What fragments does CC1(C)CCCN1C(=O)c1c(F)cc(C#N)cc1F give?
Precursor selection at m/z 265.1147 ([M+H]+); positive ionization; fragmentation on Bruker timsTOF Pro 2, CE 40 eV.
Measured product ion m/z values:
166.010 = 100 C8H2F2NO+
183.037 = 6 C8H5F2N2O+
CCS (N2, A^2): 156.6
